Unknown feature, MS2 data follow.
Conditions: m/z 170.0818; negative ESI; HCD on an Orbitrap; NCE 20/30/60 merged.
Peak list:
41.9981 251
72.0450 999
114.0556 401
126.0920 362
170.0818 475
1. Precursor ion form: [M-H]-
2. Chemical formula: C8H13NO3
3. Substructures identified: carboxylic acid, amide, pyrrolidine
4. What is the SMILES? CCC(=O)N1CCC(C(=O)O)C1
5. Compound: 1-propanoylpyrrolidine-3-carboxylic acid
